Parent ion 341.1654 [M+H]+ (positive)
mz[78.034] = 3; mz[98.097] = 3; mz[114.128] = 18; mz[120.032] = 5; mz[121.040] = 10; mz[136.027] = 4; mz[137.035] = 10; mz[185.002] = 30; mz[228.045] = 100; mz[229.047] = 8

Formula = C15H24N4O3S
Fragments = 228.045 C8H10N3O3S+; 185.002 C6H5N2O3S+; 121.040 C6H5N2O+; 120.032 C6H4N2O+; 114.128 C7H16N+
Name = 3-tert-butyl-N-[5-(dimethylsulfamoyl)pyridin-2-yl]azetidine-1-carboxamide
Smiles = CN(C)S(=O)(=O)c1ccc(NC(=O)N2CC(C(C)(C)C)C2)nc1
Instrument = Bruker timsTOF Pro 2
Collision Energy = 40 eV
Ccs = 190.0
